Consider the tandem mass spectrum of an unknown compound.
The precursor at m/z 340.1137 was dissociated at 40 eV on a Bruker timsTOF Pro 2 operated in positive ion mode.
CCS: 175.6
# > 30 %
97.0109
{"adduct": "[M+H]+", "fragments": "97.0109 C5H5S+", "formula": "C15H18FN3O3S", "rdbe": "8", "groups": "amide, methoxy, tertiary amine, pyrrolidine, thiophene", "smiles": "COc1cc(C(=O)NCC2CC(F)CN2Cc2cccs2)on1"}
